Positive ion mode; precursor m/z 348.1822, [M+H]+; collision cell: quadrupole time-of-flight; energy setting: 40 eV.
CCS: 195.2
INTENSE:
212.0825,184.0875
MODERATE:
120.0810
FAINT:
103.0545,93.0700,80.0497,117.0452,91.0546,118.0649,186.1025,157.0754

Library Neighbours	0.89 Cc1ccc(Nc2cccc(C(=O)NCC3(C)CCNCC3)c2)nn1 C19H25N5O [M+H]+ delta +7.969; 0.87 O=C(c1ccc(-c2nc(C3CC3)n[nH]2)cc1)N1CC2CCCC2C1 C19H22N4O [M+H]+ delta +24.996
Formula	C20H21N5O
Fragments	212.0825 C12H10N3O+, 184.0875 C11H10N3+, 120.0810 C8H10N+
Rdbe	13
Smiles	C1(c2n[nH]c(-c3ccc(C(=O)N4CCCC4c4ccc[nH]4)cc3)n2)CC1
